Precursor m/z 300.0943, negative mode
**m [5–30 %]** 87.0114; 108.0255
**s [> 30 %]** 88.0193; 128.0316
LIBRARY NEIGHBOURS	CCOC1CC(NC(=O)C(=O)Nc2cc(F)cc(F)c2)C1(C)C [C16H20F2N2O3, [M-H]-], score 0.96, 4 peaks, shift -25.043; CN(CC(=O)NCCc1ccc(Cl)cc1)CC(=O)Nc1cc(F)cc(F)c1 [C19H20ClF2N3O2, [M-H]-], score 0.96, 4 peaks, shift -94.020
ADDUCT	[M-H]-
NEUTRAL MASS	301.1027
FORMULA	C16H13F2N3O
FRAGMENTS	128.0316 C6H4F2N-, 108.0255 C6H3FN-, 88.0193 C6H2N-, 87.0114 C6HN-
GROUPS	urea, benzene ring, indole, aryl fluoride
SMILES	Cn1cc(NC(=O)Nc2ccc(F)c(F)c2)c2ccccc21
NAME	1-(3,4-difluorophenyl)-3-(1-methyl-1H-indol-3-yl)urea
INSTRUMENT	Orbitrap ID-X, MSn scans merged into one pseudo-MS2
COLLISION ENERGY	merged NCE 15/20/40/60
